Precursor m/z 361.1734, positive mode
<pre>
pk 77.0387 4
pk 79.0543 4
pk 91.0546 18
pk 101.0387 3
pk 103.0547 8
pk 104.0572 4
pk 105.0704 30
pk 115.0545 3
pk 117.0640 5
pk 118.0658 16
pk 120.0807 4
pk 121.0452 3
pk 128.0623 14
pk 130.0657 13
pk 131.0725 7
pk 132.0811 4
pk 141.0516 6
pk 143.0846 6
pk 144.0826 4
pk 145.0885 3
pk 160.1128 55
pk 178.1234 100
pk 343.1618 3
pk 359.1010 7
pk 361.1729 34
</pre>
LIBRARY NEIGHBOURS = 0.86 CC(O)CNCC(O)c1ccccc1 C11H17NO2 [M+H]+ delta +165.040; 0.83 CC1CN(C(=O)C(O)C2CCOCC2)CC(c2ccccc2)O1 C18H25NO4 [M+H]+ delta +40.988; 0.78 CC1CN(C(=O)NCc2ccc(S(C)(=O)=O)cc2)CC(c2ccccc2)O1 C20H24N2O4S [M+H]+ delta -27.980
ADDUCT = [M+H]+
NEUTRAL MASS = 360.1649
CANDIDATE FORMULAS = C19H27ClF2O2 (-1.8 ppm), C20H22F2N2O2 (+3.3 ppm), C15H22F6N2O (+6.9 ppm); 70 CHNOPSFCl formulas within 10 ppm
FORMULA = C20H22F2N2O2
FRAGMENTS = 130.0657 C9H8N+; 128.0623 C10H8+; 105.0704 C8H9+; 103.0547 C8H7+; 91.0546 C7H7+
DIAGNOSTIC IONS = 91.0546 = benzyl/tropylium; 77.0387 = phenyl
SMILES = CC1CN(C(=O)NCCc2c(F)cccc2F)CC(c2ccccc2)O1
INSTRUMENT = Bruker timsTOF Pro 2
COLLISION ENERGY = stepped 20/40/60 eV
CCS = 184.3
